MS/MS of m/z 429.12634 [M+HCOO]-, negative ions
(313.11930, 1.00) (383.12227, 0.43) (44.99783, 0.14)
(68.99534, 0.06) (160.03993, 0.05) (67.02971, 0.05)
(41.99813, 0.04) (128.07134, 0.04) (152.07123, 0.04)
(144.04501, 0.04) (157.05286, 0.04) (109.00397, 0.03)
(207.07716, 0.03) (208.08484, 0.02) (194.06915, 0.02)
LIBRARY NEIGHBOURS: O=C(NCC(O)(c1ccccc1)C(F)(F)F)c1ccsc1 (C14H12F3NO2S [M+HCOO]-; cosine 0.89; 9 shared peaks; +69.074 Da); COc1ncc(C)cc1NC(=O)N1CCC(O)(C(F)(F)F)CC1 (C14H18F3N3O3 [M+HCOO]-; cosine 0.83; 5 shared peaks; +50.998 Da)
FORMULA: C18H19F3N2O4
PRECURSOR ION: C19H20F3N2O6-
NEUTRAL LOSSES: CH2O2 (formic acid from the adduct) to 383.12227
SMILES: O=C(NCC(O)(c1ccccc1)C(F)(F)F)c1coc(C2CCOCC2)n1
INSTRUMENT: Orbitrap ID-X
COLLISION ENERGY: NCE 15/20/60 merged
